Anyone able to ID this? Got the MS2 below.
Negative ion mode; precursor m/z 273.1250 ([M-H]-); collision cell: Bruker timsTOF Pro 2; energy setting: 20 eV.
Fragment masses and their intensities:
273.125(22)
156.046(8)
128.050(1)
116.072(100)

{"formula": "C15H18N2O3", "class": "Organic acids and derivatives / Carboxylic acids and derivatives", "smiles": "CC(C)C(NC(=O)Cc1c[nH]c2ccccc12)C(=O)O", "name": "2-[2-(1H-indol-3-yl)acetamido]-3-methylbutanoic acid", "reported_from": "Solanum lycopersicum"}
